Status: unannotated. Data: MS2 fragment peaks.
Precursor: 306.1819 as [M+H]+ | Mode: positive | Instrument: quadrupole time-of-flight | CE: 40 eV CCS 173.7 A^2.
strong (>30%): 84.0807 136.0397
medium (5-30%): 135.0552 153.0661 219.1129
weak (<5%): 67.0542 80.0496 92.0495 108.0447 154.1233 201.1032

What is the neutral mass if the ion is [M+H]+? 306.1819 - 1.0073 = 305.1746 Da.
Even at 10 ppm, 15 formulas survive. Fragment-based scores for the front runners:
C9H23N9OS 0.0 ppm, 94%
C16H23N3O3 +2.2 ppm, 100%
C11H24ClN7O +5.0 ppm, 94%
C10H24N7O2P +5.6 ppm, 50%
Fragments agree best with C16H23N3O3, which has 7 rings plus double bonds and a +2.2 ppm error.
Fragment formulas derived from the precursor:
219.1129 C12H15N2O2+, loss of C4H9NO
154.1233 C9H16NO+, loss of C7H8N2O2
153.0661 C7H9N2O2+, loss of C9H15NO
136.0397 C7H6NO2+, loss of C9H18N2O
135.0552 C7H7N2O+, loss of C9H17NO2
84.0807 C5H10N+, loss of C11H14N2O3
67.0542 C5H7+, loss of C11H17N3O3
Fragmentation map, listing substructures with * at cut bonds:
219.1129 *C1CCCC1NC(=O)c1c[nH]c(C)cc1=O
154.1233 *C1CCCC1N1CCC(O)C1
153.0661 *NC(=O)c1c[nH]c(C)cc1=O
136.0397 *C(=O)c1c[nH]c(C)cc1=O
Formula C16H23N3O3 - structure Cc1cc(=O)c(C(=O)NC2CCCC2N2CCC(O)C2)c[nH]1.
